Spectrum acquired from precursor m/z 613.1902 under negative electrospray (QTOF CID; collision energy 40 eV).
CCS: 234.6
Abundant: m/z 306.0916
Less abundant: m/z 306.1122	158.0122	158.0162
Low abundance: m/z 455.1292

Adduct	[2M-H]-
Formula	C14H17N3O3S
